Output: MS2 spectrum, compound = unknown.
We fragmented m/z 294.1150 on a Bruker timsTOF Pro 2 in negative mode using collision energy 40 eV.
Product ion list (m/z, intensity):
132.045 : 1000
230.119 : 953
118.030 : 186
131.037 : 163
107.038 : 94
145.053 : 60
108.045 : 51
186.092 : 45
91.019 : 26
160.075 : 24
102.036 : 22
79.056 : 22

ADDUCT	[M-H]-
FORMULA	C15H18FNO4
SMILES	CC1CCC(CCC(=O)Nc2ccc(C(=O)O)cc2F)O1
NAME	3-fluoro-4-[3-(5-methyloxolan-2-yl)propanamido]benzoic acid
